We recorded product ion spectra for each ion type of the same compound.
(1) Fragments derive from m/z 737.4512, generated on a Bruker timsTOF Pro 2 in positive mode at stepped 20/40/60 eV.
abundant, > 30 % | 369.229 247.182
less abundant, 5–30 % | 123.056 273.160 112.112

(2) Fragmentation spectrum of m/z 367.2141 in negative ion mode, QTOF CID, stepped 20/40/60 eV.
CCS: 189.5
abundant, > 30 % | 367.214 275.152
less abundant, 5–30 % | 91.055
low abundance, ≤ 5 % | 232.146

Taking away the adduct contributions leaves 368.2220 from 737.4512 as [2M+H]+, 368.2214 from 367.2141 as [M-H]-.
Formula	C21H28N4O2
Fragments	from the [M-H]- precursor, 275.152 C14H19N4O2-; 232.146 C13H18N3O-; 91.055 C7H7-
Smiles	CCc1[nH]ncc1C(=O)N1CC(C)C(CCNC(=O)Cc2ccccc2)C1
